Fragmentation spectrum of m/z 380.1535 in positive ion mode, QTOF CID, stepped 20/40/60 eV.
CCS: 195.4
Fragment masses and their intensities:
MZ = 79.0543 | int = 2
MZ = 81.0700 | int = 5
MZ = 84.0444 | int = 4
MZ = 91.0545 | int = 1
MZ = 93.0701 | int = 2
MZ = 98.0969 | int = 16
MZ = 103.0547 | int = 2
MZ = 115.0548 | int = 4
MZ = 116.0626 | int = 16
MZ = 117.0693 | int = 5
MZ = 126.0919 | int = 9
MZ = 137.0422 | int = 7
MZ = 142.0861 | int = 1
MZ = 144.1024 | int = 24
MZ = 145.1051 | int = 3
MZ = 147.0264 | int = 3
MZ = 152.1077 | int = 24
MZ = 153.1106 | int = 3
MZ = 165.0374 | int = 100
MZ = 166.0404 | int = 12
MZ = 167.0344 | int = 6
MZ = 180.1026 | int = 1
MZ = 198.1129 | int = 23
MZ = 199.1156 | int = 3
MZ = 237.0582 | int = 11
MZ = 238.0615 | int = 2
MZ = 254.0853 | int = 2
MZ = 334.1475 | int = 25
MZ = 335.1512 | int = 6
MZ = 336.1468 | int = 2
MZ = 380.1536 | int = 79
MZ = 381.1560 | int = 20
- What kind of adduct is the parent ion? [M+H]+
- Molecular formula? C19H25NO5S
- Exam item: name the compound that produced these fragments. 1-[3-(2,3-dihydro-1H-indene-5-sulfonyl)propanoyl]-4-methylpiperidine-4-carboxylic acid
- Candidate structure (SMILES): CC1(C(=O)O)CCN(C(=O)CCS(=O)(=O)c2ccc3c(c2)CCC3)CC1
